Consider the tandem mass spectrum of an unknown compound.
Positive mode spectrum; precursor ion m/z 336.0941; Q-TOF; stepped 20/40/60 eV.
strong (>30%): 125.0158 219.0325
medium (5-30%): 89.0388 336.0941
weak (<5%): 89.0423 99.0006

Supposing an [M+H]+ ion, M works out to 336.0941 - 1.0073 = 335.0868 Da.
Taking C16H18ClN3OS from the 82 candidates at 10 ppm (+2.7 ppm error, RDBE 9).
What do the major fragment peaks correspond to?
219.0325 C11H8ClN2O+, loss of C5H11NS
125.0158 C7H6Cl+, loss of C9H13N3OS; chlorobenzyl
89.0388 C7H5+, loss of C9H14ClN3OS
For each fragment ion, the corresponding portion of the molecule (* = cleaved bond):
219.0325 *C(=O)c1cnn(Cc2ccccc2Cl)c1
125.0158 *Cc1ccccc1Cl
89.0388 *Cc1ccccc1*
Compound: O=C(NC1CCSCC1)c1cnn(Cc2ccccc2Cl)c1; Formula: C16H18ClN3OS
